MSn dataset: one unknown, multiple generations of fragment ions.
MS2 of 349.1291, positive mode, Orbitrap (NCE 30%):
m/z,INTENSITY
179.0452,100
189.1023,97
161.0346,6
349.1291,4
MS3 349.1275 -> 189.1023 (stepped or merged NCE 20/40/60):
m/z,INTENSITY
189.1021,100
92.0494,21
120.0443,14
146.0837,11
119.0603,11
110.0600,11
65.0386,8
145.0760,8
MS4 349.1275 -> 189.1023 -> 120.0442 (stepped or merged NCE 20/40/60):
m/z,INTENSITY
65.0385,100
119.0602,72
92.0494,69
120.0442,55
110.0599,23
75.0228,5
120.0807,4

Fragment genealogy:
C19H17N4O3+ -(C8H4N2O2)-> C11H13N2O+ -(C4H7N)-> C7H6NO+
- What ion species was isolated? [M+H]+
- So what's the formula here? C19H16N4O3
- Which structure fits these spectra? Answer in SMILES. Cc1nc(-c2cccc(NC(=O)c3cc(-c4ccco4)[nH]n3)c2)oc1C
